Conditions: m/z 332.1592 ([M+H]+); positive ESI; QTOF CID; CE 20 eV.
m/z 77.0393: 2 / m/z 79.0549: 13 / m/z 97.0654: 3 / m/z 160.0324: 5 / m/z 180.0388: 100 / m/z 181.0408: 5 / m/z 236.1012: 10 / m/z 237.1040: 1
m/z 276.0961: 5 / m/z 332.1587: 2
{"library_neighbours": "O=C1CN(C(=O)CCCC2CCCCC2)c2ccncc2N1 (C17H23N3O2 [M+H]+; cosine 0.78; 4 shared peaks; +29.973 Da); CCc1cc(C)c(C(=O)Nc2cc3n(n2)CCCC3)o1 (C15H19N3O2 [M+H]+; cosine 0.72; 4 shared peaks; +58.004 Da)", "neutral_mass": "331.1508", "candidate_formulas": "C9H25N5O6S (-1.9 ppm), C15H20F3N3O2 (+3.5 ppm), C9H22FN5O7 (+4.8 ppm), C16H26ClNO4 (-9.4 ppm); 43 CHNOPSFCl formulas within 10 ppm", "formula": "C15H20F3N3O2", "groups": "amide; alcohol; pyrazole; trifluoromethyl", "smiles": "CC(C)(C)n1ncc(C(=O)NC2C=CC(CO)C2)c1C(F)(F)F"}
